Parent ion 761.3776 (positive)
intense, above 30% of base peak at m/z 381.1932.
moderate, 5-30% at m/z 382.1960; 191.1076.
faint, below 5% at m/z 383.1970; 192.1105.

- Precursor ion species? [2M+H]+
- Empirical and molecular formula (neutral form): C21H24N4O3
- What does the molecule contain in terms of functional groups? amide; benzene ring
- Tentative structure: CCOc1cc2c(cc1CNC(=O)c1ccc3c(c1)nnn3CC)OC(C)C2
- Instrument: Bruker timsTOF Pro 2
- CE: 20 eV
- CCS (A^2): 271.6
